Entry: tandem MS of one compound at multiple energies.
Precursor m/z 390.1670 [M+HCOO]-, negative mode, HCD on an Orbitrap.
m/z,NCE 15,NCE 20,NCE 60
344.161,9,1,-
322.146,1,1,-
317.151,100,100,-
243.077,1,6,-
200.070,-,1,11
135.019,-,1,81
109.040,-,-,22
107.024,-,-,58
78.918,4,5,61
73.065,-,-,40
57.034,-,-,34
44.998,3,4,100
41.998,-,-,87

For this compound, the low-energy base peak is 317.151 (C17H21N2O4-) and the high-energy base peak is 44.998 (CHO2-).
{"fragments": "317.151 C17H21N2O4-, 200.070 C12H10NO2-, 135.019 C6H3N2O2-, 109.040 C5H5N2O-, 107.024 C5H3N2O-, 73.065 C4H9O-, 57.034 C3H5O-, 44.998 CHO2-", "formula": "C18H23N3O4", "smiles": "CC(C)(C)OC(=O)NC1(C#N)CCN(C(=O)OCc2ccccc2)C1"}
